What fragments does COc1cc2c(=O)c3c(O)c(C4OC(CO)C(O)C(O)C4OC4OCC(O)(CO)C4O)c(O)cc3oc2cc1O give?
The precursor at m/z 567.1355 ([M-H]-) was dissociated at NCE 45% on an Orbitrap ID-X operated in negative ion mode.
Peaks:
m/z        norm. int. annotation
================================
59.013     0.48       C2H3O2-
71.013     0.26       C3H3O2-
89.024     0.32       C3H5O3-
272.032    0.16       C14H8O6-
273.039    0.11       C14H9O6-
282.016    0.12       C15H6O6-
286.047    0.13       C15H10O6-
297.039    1.00       C16H9O6-
315.050    0.63       C16H11O7-
327.050    0.16       C17H11O7-
345.061    0.81       C17H13O8-
357.061    0.10       C18H13O8-
